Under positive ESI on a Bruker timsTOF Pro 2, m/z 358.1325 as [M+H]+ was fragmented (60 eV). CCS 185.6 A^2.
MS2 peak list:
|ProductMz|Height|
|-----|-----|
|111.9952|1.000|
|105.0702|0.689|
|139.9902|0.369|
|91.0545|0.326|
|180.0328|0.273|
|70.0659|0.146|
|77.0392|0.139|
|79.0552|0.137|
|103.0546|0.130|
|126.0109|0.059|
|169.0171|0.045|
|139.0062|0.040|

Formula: C19H20ClN3O2. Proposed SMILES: O=C(NC1CCN(C(=O)CCc2ccccc2)C1)c1ccc(Cl)cn1.
